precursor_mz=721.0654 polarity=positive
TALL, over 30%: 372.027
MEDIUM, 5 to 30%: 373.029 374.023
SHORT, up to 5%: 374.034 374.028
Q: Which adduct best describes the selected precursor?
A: [2M+Na]+
Q: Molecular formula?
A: C12H13F2N3O3S2
Q: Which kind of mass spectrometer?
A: Bruker timsTOF Pro 2
Q: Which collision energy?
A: 40 eV
Q: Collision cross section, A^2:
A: 245.1
